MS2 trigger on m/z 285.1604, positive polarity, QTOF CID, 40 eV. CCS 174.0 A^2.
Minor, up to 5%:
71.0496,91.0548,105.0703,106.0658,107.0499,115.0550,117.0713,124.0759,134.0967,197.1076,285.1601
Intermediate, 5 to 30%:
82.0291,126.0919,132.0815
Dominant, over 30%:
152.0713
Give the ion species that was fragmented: [M+H]+. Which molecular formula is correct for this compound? C17H20N2O2. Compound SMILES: Cc1noc(C(C)C)c1C(=O)Nc1ccc2c(c1)CCC2.
